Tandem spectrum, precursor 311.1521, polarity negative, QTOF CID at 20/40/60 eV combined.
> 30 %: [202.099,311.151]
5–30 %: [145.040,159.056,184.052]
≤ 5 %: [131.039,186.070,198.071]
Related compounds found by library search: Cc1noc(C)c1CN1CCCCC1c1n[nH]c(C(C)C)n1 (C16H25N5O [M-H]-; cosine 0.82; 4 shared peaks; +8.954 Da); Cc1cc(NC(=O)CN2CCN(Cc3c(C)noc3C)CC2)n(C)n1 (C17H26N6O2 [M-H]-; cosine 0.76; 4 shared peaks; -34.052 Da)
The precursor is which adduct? [M-H]-
Chemical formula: C17H20N4O2
Peak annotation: 202.099 C11H12N3O-, 184.052 C10H6N3O-, 159.056 C9H7N2O-, 145.040 C8H5N2O-
What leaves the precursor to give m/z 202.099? C6H7NO
Which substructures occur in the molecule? tertiary amine; benzene ring; pyrimidine
Give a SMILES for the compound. CCN(Cc1nc2ccccc2c(=O)[nH]1)Cc1c(C)noc1C
